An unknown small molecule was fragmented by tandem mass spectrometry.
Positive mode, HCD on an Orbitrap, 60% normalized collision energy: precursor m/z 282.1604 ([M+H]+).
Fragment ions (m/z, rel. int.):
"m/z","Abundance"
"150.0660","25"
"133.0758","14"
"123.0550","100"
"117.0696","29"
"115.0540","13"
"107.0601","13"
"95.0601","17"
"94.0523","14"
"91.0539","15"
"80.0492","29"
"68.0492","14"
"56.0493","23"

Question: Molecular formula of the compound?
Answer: C17H19N3O
Question: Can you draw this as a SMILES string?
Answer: c1ccccc1C1CCN(c2ccncc2C(N)=O)CC1
